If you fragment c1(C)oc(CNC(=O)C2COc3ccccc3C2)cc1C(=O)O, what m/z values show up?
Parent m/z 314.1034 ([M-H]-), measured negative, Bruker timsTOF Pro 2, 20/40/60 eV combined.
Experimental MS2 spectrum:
mz,intensity
81.021,12
93.033,4
110.060,100
122.062,3
133.065,9
147.045,5
159.046,4
164.071,8
270.113,9
314.103,38
